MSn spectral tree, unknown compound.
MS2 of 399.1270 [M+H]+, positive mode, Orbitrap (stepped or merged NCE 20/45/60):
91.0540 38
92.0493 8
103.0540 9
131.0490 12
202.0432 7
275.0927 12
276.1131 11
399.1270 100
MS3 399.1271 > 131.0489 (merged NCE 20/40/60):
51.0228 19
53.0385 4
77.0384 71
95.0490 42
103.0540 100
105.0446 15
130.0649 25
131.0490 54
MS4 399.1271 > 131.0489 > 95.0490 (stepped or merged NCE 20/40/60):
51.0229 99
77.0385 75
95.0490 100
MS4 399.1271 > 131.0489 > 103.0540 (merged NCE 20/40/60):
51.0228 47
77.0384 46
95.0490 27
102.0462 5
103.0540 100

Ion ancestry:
C23H19N4OS+ -(C14H12N4S)-> C9H7O+ -(C3)-> C6H7O+
C23H19N4OS+ -(C14H12N4S)-> C9H7O+ -(CO)-> C8H7+
FORMULA	C23H18N4OS
SMILES	O=C1C(Cc2ccccc2)N=C2c3ccccc3N=C(SCc3ccncc3)N12
